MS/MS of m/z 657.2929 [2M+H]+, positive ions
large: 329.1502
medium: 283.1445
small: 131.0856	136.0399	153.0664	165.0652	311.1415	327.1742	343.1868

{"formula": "C18H20N2O4", "fragments": "329.1502 C18H21N2O4+; 283.1445 C17H19N2O2+", "smiles": "c1ccccc1C(CC)(CNC(=O)c1ccn(C)c(=O)c1)C(=O)O", "instrument": "Bruker timsTOF Pro 2", "collision_energy": "40 eV", "ccs": "240.5"}
